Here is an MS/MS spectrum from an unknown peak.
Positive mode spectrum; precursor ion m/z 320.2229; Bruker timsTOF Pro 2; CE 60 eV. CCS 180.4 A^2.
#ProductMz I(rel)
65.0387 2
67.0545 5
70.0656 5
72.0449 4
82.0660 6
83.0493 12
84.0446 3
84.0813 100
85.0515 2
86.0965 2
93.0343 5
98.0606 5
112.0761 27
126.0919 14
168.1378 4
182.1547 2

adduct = [M+H]+
precursor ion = C19H30NO3+
diagnostic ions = 84.0813 = tetrahydropyridinium (piperidine type)
formula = C19H29NO3
rdbe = 6
smiles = CC(C)(C)CC(=O)N1CCC(Oc2ccccc2OCC)CC1
